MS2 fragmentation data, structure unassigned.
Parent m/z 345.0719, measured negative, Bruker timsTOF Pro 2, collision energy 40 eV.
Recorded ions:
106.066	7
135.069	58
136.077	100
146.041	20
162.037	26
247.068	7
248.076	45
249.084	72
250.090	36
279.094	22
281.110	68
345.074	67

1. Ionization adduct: [M-H]-
2. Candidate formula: C17H15FN2O3S
3. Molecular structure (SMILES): COCc1cccc(NS(=O)(=O)c2ccc(F)c3ncccc23)c1
